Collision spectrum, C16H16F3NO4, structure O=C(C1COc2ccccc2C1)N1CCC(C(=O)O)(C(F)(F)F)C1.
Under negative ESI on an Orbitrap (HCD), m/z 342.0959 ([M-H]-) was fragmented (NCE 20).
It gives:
278.0991=100(C15H14F2NO2-) 159.0446=11(C10H7O2-) 298.1057=8(C15H15F3NO2-) 62.9883=3
